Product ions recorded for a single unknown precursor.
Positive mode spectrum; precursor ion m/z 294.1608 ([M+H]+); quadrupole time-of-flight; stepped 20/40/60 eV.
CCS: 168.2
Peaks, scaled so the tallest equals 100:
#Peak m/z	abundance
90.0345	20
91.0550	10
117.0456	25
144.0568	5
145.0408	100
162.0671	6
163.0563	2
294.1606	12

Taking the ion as [M+H]+, the neutral mass is 294.1608 - 1.0073 = 293.1535 Da.
At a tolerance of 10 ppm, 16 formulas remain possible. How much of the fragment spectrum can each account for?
C15H20FN3O2 -1.5 ppm, 100%
C18H19N3O +2.4 ppm, 100%
C15H23N3OS -9.1 ppm, 99%
Parsimony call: C18H19N3O (+2.4 ppm, RDBE 11) beats C15H20FN3O2, which covers the fragments equally but needs more heteroatom kinds.
Identify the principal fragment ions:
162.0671 C8H8N3O+, loss of C10H12
145.0408 C8H5N2O+, loss of C10H15N
144.0568 C8H6N3+, loss of C10H14O
117.0456 C7H5N2+, loss of C11H15NO
91.0550 C7H7+, loss of C11H13N3O; benzyl/tropylium
Structural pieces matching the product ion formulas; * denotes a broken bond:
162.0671 *NC(=O)c1cccc2cn[nH]c12
145.0408 *C(=O)c1cccc2cn[nH]c12
117.0456 *c1cccc2cn[nH]c12
91.0550 *Cc1ccccc1
It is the C18H19N3O compound drawn as CCC(Cc1ccccc1)NC(=O)c1cccc2cn[nH]c12.
